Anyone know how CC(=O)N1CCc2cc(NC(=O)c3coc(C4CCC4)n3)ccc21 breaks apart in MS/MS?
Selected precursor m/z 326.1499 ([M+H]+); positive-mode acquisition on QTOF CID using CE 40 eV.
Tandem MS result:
94.066 13 C6H8N+
122.024 10 C6H4NO2+
122.061 13 C7H8NO+
134.084 32 C8H10N2+
150.056 100 C8H8NO2+
157.077 17 C10H9N2+
176.095 10 C10H12N2O+
280.109 16 C16H14N3O2+
Collision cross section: 188.2
